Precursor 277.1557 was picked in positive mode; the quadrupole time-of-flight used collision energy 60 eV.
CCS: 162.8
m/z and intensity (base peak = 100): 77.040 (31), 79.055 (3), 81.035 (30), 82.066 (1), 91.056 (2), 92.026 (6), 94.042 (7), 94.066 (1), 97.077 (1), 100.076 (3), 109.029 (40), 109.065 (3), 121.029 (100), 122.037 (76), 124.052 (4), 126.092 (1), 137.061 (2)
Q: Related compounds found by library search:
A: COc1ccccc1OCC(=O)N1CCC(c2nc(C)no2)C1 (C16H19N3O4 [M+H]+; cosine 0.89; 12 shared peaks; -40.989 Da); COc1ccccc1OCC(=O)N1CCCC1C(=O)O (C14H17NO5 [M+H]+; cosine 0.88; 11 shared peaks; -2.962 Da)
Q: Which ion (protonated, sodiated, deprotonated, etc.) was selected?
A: [M+H]+
Q: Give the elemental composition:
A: C15H20N2O3
Q: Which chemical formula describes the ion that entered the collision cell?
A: C15H21N2O3+
Q: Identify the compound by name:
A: N-(2-cyano-2-methylethyl)-N-ethyl-2-(2-methoxyphenoxy)acetamide
Q: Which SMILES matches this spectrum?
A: O(CC(=O)N(CC)CC(C)C#N)c1ccccc1OC
